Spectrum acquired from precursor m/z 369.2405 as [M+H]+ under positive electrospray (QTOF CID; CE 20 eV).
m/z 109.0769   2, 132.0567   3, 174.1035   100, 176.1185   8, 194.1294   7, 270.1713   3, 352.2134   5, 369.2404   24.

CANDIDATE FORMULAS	C20H28N6O (+2.1 ppm), C19H38ClFOS (+4.4 ppm), C17H32N6OS (-7.1 ppm); 35 CHNOPSFCl formulas within 10 ppm
FORMULA	C20H28N6O
FRAGMENTS	352.2134 C20H26N5O+; 194.1294 C10H16N3O+; 176.1185 C10H14N3+; 174.1035 C10H12N3+
NEUTRAL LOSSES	H3N (ammonia) to 352.2134
SMILES	CCn1cc(C2OCCCC2NCc2cnc3c(cnn3C(C)C)c2)cn1
